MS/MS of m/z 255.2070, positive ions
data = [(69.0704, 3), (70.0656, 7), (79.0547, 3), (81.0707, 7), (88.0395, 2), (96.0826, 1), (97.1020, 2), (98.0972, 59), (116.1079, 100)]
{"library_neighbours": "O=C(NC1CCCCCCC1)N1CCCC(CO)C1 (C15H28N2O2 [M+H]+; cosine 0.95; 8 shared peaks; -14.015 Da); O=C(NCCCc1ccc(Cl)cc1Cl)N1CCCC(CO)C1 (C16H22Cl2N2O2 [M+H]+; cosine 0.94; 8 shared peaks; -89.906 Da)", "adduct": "[M+H]+", "neutral_mass": "254.1994", "candidate_formulas": "C14H26N2O2 (+1.2 ppm), C7H23FN8O (+7.2 ppm)", "formula": "C14H26N2O2", "fragments": "116.1079 C6H14NO+, 98.0972 C6H12N+, 81.0707 C6H9+, 70.0656 C4H8N+, 69.0704 C5H9+", "smiles": "C1CCCCC(NC(=O)N2CCCC(CO)C2)C1", "instrument": "Bruker timsTOF Pro 2", "collision_energy": "40 eV", "ccs": "163.5"}
